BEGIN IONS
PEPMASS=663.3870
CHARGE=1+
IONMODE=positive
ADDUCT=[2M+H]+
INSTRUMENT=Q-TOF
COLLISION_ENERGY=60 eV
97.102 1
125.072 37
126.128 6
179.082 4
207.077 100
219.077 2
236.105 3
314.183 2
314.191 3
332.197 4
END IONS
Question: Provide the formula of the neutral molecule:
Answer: C18H25N3O3
Question: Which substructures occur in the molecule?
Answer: amide; lactam; methoxy; pyridine
Question: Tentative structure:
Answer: COc1ccncc1NC(=O)C1CC(=O)N(C2CCC(C)CC2)C1
Question: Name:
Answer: N-(4-methoxypyridin-3-yl)-1-(4-methylcyclohexyl)-5-oxopyrrolidine-3-carboxamide
